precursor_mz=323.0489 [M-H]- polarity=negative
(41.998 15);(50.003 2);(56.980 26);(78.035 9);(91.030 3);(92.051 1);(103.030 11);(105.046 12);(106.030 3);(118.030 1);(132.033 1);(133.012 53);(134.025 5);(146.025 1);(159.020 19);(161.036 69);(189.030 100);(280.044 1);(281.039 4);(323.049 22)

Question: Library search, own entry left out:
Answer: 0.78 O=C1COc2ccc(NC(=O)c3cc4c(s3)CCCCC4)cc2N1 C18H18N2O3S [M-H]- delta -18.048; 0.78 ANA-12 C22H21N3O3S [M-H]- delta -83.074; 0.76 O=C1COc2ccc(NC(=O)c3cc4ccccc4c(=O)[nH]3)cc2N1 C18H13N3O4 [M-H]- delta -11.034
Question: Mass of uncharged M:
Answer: 324.0569
Question: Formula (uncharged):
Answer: C17H12N2O3S
Question: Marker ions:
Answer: 41.998 = cyanate
Question: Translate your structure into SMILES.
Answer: O=C1COc2ccc(NC(=O)c3cc4ccccc4s3)cc2N1
Question: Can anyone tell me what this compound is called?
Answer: N-(3-oxo-3,4-dihydro-2H-1,4-benzoxazin-6-yl)-1-benzothiophene-2-carboxamide
Question: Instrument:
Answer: Orbitrap ID-X, MSn scans merged into one pseudo-MS2
Question: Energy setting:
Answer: merged NCE 20/30/40/60
